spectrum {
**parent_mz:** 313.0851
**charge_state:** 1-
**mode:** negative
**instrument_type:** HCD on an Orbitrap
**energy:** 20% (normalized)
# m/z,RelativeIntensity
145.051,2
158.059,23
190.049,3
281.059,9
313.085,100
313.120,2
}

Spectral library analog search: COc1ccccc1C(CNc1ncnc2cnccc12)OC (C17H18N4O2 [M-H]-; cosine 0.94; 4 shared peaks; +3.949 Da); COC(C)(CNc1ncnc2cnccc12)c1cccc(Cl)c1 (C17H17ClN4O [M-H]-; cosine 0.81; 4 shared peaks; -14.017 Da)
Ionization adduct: [M-H]-
Neutral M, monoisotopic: 314.0934
Empirical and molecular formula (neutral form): C16H15ClN4O
Deduce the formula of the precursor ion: C16H14ClN4O-
Best-matching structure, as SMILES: COC(CNc1ncnc2ncccc12)c1ccccc1Cl
